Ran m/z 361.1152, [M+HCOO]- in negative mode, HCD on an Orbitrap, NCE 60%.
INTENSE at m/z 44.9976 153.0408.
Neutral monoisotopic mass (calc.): 316.1172
Possible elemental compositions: C13H24ClF2O2P (-0.2 ppm), C15H16N4O4 (-0.5 ppm), C14H20O8 (+3.7 ppm), C8H13F5N8 (-4.2 ppm), C16H12N8 (-4.7 ppm); 25 CHNOPSFCl formulas within 5 ppm
What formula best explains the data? C15H16N4O4
Elemental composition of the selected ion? C16H17N4O6-
Which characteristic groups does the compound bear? amide, ketone, methoxy, benzene ring
Compound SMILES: COc1nc(CNC(=O)c2ccc(C(C)=O)cc2)nc(OC)n1
Compound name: 4-acetyl-N-[(4,6-dimethoxy-1,3,5-triazin-2-yl)methyl]benzamide
